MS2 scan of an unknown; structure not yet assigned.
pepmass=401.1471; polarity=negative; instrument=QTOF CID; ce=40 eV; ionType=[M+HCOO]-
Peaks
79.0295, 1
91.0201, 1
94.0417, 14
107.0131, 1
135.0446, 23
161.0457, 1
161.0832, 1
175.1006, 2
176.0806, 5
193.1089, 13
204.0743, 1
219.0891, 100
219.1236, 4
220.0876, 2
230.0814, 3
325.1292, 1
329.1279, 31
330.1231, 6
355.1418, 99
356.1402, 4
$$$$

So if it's [M+HCOO]-, the molecule itself is 401.1471 - 44.9982 = 356.1489 Da.
Formula: C18H20N4O4, +1.2 ppm, RDBE 11 (one of 71 candidates at 10 ppm).
Here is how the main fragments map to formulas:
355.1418 C18H19N4O4-, loss of formic acid from the adduct (CH2O2)
329.1279 C16H17N4O4-, loss of C3H4O2
219.0891 C10H11N4O2-, loss of C9H10O4
193.1089 C9H13N4O-, loss of C10H8O5
135.0446 C8H7O2-, loss of C11H14N4O4
94.0417 C4H4N3-, loss of C15H17NO6
Explained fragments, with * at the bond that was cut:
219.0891 *C(=O)NC1CCOCC1Nc1ccncn1
193.1089 *NC1CCOCC1Nc1ccncn1
135.0446 *c1cccc2c1OCCO2
94.0417 *Nc1ccncn1
We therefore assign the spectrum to O1CCOc2c1cccc2C(=O)NC1CCOCC1Nc1ccncn1, a compound of formula C18H20N4O4.
